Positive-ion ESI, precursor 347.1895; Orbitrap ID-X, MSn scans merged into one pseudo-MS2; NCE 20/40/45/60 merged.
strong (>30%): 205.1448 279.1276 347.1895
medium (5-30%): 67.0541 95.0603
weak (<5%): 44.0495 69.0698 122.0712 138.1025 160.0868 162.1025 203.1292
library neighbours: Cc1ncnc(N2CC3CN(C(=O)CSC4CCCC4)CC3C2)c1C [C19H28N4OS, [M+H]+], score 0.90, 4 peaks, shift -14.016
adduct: [M+H]+
formula: C18H26N4OS
fragments: 279.1276 C13H19N4OS+; 205.1448 C11H17N4+; 203.1292 C11H15N4+; 95.0603 C5H7N2+; 67.0541 C5H7+
smiles: C12CN(C(=O)CSC3CCCC3)CC1CN(c1ccc(C)nn1)C2
